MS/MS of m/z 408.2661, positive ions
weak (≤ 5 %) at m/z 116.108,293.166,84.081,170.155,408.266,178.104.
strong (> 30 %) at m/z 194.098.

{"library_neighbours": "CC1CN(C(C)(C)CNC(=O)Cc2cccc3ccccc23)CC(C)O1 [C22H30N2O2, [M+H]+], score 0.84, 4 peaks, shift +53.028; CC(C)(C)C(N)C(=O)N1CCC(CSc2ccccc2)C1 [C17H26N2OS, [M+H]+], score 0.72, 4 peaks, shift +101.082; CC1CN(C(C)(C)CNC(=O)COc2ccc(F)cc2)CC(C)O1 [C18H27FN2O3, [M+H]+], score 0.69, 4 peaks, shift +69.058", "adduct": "[M+H]+", "formula": "C22H34FN3O3", "fragments": "194.098 C11H13FNO+; 116.108 C6H14NO+", "diagnostic_ions": "84.081 = tetrahydropyridinium (piperidine type)", "smiles": "COC1CCN(C(C)(C)CNC(=O)C(c2cccc(F)c2)N2CCOCC2)CC1", "instrument": "Bruker timsTOF Pro 2", "collision_energy": "40 eV", "ccs": "200.3"}
